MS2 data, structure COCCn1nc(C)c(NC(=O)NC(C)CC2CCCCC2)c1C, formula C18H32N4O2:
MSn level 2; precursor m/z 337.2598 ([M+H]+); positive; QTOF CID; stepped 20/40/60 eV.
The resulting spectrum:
95.061 (rel. 3) (C5H7N2+) / 123.056 (rel. 2) (C6H7N2O+) / 138.067 (rel. 4) (C6H8N3O+) / 164.082 (rel. 30) (C8H10N3O+) / 196.109 (rel. 70) (C9H14N3O2+) / 213.135 (rel. 6) (C9H17N4O2+) / 337.260 (rel. 100) (C18H33N4O2+)
Ion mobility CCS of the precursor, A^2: 194.7
